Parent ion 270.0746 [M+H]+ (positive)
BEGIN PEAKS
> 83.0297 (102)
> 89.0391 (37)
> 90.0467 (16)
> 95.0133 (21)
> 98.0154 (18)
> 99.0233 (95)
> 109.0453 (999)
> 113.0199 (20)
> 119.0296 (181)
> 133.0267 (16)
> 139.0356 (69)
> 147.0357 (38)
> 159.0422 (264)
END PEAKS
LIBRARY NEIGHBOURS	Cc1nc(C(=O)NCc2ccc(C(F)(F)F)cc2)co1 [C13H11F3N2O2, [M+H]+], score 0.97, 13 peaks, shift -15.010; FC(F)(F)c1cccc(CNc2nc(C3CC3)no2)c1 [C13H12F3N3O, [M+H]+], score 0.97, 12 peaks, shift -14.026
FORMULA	C13H10F3NO2
SMILES	O=C(NCc1ccc(C(F)(F)F)cc1)c1ccco1
INSTRUMENT	Bruker timsTOF Pro 2
COLLISION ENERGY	60 eV
CCS	158.7
